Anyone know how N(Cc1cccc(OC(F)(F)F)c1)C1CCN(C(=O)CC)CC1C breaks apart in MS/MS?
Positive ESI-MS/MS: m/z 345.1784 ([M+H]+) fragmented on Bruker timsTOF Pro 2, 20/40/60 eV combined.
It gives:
69.0704|3 <C5H9+>; 98.0970|100 <C6H12N+>; 109.0453|3; 142.1232|3 <C8H16NO+>; 154.1231|18 <C9H16NO+>
175.0369|11 <C8H6F3O+>; 345.1790|38 <C17H24F3N2O2+>
Collision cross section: 178.1
